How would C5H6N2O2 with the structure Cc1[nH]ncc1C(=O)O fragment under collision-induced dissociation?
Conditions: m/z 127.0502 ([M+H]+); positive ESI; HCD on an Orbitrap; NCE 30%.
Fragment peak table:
42.0337 28
56.0492 31
83.0600 100 C4H7N2+
84.0440 3
109.0393 8 C5H5N2O+
127.0498 51 C5H7N2O2+
